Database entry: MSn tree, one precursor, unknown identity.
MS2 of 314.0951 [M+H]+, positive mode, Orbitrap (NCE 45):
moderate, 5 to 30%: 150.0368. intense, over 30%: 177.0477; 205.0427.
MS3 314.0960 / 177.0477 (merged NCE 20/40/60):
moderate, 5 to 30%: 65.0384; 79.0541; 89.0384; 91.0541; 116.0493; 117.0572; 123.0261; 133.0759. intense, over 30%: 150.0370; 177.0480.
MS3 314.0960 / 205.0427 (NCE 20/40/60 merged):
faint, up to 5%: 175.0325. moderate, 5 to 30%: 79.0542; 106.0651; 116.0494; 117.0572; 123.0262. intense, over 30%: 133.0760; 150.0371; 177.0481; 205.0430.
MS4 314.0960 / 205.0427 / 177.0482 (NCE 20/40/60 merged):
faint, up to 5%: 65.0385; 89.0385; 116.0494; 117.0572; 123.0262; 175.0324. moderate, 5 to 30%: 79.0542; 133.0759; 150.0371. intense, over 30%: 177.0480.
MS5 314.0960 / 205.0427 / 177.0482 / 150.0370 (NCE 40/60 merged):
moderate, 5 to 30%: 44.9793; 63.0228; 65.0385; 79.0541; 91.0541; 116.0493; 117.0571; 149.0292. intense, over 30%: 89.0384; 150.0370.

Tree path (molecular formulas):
C16H16N3O2S+, minus C7H7NO2 gives C9H9N2S+
C16H16N3O2S+, minus C6H7NO gives C10H9N2OS+, minus CO gives C9H9N2S+, minus CHN gives C8H8NS+
- Candidate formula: C16H15N3O2S
- Write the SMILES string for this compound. Cc1cc(C)c2c(N)c(C(=O)Nc3cccc(O)c3)sc2n1
